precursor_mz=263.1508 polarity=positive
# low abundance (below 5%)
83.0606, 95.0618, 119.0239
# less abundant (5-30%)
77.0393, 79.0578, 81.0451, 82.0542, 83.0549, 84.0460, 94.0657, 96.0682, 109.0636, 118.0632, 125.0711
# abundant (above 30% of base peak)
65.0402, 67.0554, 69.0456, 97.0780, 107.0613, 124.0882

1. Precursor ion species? [M+H]+
2. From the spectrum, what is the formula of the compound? C13H18N4O2
3. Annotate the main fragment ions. 124.0882 C6H10N3+; 107.0613 C6H7N2+; 67.0554 C5H7+
4. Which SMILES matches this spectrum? CC(Cn1cccn1)(NC(=O)C1CC=CC1)C(N)=O
5. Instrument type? Bruker timsTOF Pro 2
6. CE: 60 eV
